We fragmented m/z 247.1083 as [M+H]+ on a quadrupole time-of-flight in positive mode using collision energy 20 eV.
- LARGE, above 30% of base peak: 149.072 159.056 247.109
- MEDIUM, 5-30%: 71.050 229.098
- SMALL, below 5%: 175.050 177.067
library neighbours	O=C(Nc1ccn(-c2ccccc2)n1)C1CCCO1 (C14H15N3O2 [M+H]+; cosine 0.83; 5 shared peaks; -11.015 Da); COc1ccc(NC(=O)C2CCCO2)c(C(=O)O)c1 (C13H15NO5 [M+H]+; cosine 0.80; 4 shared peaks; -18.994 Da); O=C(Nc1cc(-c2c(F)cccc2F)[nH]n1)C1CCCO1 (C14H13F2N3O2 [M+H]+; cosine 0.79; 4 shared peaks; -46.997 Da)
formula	C13H14N2O3
fragments	229.098 C13H13N2O2+, 159.056 C9H7N2O+, 149.072 C8H9N2O+, 71.050 C4H7O+
groups	amide; benzene ring
smiles	Cc1nc2c(NC(=O)C3CCCO3)cccc2o1
